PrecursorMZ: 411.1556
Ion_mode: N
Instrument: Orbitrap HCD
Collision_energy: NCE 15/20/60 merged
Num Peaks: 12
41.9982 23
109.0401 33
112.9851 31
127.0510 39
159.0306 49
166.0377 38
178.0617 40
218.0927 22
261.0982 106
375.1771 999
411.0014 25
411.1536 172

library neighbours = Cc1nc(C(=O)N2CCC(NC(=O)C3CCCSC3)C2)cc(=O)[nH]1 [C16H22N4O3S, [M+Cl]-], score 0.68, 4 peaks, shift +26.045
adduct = [M+Cl]-
neutral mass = 376.1859
candidate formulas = C17H24N6O4 (+0.8 ppm), C13H29FN2O9 (+1.3 ppm), C15H29FN6S2 (-4.6 ppm); 35 CHNOPSFCl formulas within 5 ppm
formula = C17H24N6O4
smiles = Cn1cncc1CC(NC(=O)C1CCC(=O)N1)C(=O)N1CCCC1C(N)=O
